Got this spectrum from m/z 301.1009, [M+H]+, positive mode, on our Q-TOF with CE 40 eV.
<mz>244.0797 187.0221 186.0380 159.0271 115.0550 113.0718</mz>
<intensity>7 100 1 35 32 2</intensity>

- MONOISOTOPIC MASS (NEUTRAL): 300.0932
- From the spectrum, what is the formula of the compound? C16H16N2O2S
- Major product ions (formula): 244.0797 C14H14NOS+, 187.0221 C11H7OS+, 159.0271 C10H7S+
- Connectivity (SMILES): CN1CCN(C(=O)c2cscc2-c2ccccc2)CC1=O
- Name: 1-methyl-4-(4-phenylthiophene-3-carbonyl)piperazin-2-one
